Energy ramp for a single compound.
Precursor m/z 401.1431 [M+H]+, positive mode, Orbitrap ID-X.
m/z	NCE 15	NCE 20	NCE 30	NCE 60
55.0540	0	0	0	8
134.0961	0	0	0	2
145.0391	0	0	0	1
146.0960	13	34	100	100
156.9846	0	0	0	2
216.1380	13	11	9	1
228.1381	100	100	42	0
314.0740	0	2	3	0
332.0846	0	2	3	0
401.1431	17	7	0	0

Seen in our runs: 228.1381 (C15H18NO+) tops the low-energy scan, 146.0960 (C10H12N+) tops the high-energy scan.
- Formula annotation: C22H22ClFN2O2
- Name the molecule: 2-CHLORO-N-[(1-CYCLOBUTANECARBONYL-1,2,3,4-TETRAHYDROQUINOLIN-6-YL)METHYL]-5-FLUOROBENZAMIDE
- What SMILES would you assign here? O=C(NCc1ccc2c(c1)CCCN2C(=O)C1CCC1)c1cc(F)ccc1Cl
